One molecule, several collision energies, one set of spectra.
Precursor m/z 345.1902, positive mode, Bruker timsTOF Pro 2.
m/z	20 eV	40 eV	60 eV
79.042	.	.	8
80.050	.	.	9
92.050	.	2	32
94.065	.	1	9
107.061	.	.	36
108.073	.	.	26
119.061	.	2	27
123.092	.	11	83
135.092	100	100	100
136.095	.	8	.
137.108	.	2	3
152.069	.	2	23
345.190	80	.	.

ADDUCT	[M+H]+
FORMULA	C16H23F3N4O
SMILES	CC(=O)N1CC(NCc2cnccc2N(C)C)CCC1C(F)(F)F
